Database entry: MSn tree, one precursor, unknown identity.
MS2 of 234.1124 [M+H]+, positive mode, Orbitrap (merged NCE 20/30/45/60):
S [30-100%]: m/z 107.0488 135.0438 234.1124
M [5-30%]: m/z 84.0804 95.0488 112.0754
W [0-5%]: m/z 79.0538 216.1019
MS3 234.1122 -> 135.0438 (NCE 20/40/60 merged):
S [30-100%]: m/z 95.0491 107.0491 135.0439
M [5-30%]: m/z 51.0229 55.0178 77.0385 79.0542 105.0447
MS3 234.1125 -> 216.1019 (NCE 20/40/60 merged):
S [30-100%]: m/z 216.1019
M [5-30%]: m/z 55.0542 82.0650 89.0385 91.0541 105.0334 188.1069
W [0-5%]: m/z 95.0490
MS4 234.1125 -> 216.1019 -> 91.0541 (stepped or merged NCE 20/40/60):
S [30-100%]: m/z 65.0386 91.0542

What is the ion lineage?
C13H16NO3+ -(C5H9NO)-> C8H7O2+
C13H16NO3+ -(H2O)-> C13H14NO2+ -(C6H7NO2)-> C7H7+
{"formula": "C13H15NO3", "smiles": "O=C(O)c1ccc(CN2CCCCC2=O)cc1"}
